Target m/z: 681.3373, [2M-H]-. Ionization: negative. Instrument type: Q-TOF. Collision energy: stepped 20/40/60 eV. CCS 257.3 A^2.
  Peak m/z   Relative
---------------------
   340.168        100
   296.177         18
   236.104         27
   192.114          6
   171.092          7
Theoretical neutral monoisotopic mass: 341.1739
Predicted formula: C19H23N3O3
Which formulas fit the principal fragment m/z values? 340.168 C19H22N3O3-; 296.177 C18H22N3O-; 236.104 C11H14N3O3-; 192.114 C10H14N3O-; 171.092 C11H11N2-
RDBE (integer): 10
Structural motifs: carboxylic acid, amide, benzene ring, piperidine, pyrazole
What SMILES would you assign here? CC1CCC(C(=O)O)CN1C(=O)c1ccn(CCc2ccccc2)n1
